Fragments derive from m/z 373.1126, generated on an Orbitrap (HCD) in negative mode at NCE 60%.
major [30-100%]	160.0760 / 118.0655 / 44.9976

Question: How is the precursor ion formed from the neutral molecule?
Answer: [M-H]-
Question: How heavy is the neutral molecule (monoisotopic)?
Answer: 374.1197
Question: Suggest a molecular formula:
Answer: C20H20ClFN2O2
Question: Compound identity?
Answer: N-[(3-CHLORO-4-FLUOROPHENYL)METHYL]-1-(4-ACETAMIDOPHENYL)CYCLOBUTANE-1-CARBOXAMIDE
Question: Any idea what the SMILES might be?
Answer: CC(=O)Nc1ccc(C2(C(=O)NCc3ccc(F)c(Cl)c3)CCC2)cc1
